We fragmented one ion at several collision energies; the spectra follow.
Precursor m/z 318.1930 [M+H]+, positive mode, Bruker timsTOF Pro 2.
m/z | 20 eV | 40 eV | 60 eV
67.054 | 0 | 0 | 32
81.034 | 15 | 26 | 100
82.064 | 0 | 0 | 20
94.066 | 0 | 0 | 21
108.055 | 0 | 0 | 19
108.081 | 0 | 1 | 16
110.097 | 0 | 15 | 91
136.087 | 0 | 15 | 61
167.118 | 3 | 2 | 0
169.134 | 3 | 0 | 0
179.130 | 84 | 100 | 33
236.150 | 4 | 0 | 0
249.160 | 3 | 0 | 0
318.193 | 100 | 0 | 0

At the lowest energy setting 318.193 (C16H24N5O2+) is the base peak; at the highest, 81.034 (C5H5O+) is.
{"fragments": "179.130 C9H15N4+; 136.087 C7H10N3+; 110.097 C7H12N+; 108.081 C7H10N+; 108.055 C5H6N3+; 94.066 C6H8N+; 82.064 C5H8N+; 81.034 C5H5O+", "formula": "C16H23N5O2", "name": "N-[(furan-2-yl)methyl]-N-methyl-2-{3-[(1H-1,2,4-triazol-1-yl)methyl]piperidin-1-yl}acetamide", "smiles": "CN(Cc1ccco1)C(=O)CN1CCCC(Cn2cncn2)C1"}
